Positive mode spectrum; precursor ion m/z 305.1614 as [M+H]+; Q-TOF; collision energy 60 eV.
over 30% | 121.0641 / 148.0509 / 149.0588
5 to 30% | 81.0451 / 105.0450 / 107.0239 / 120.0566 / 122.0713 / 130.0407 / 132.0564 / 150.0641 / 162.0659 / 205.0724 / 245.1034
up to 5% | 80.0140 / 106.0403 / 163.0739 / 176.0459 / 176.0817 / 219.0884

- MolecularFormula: C15H20N4O3
- Suggested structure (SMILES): CCC1C(CO)CCN1C(=O)c1cc(=O)[nH]c2ncn(C)c12
- Assigned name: 7-[2-ethyl-3-(hydroxymethyl)pyrrolidine-1-carbonyl]-1-methyl-1H,4H,5H-imidazo[4,5-b]pyridin-5-one
